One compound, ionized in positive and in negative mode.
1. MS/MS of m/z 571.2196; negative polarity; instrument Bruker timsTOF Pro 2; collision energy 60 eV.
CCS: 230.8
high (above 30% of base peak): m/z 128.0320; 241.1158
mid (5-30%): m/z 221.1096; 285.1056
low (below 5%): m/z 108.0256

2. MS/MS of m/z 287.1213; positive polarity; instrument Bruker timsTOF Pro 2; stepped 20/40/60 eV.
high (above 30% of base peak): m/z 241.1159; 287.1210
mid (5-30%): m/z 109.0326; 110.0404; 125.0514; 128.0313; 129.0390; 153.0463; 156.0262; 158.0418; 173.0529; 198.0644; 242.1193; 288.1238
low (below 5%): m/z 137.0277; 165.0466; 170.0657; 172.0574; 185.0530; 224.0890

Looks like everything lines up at 286.1134 from 571.2196 as [2M-H]-, 286.1140 from 287.1213 as [M+H]+ neutral.
Formula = C13H16F2N2O3
Fragments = from the [M+H]+ precursor, 241.1159 C12H15F2N2O+, 156.0262 C7H4F2NO+, 129.0390 C6H5F2N+, 125.0514 C6H6FN2+, 110.0404 C6H5FN+
Smiles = CC(C)(C)C(NC(=O)c1ccc(C(F)F)nc1)C(=O)O
Name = 2-{[6-(difluoromethyl)pyridin-3-yl]formamido}-3,3-dimethylbutanoic acid
